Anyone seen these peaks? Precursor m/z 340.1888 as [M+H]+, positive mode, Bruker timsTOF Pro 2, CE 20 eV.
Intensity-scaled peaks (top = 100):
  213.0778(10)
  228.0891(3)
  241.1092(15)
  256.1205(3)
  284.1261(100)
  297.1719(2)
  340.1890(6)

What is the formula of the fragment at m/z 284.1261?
C13H14N7O+
Which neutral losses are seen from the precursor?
C4H8 (butene) to 284.1261
Based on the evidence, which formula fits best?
C17H21N7O
Annotation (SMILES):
CCn1nnnc1-c1cccc(NC(=O)c2cnn(C(C)(C)C)c2)c1
